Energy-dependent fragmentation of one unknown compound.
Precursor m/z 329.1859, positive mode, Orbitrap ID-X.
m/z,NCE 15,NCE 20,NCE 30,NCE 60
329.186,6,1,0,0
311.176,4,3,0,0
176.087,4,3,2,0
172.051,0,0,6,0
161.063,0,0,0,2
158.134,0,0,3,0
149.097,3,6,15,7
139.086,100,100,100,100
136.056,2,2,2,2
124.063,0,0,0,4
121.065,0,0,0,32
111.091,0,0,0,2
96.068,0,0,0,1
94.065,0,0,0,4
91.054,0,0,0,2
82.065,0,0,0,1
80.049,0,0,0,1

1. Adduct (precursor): [M+H]+
2. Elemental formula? C19H24N2O3
3. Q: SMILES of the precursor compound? CCC(CC(=O)Nc1c(C)ccn(C)c1=O)c1ccc(OC)cc1
